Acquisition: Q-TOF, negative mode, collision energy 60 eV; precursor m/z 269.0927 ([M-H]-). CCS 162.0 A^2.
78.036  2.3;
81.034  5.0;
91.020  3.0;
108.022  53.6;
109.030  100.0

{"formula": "C15H14N2O3", "fragments": "109.030 C6H5O2-, 108.022 C6H4O2-, 81.034 C5H5O-", "smiles": "O=C(NCC1COc2ccccc2O1)c1ccncc1"}
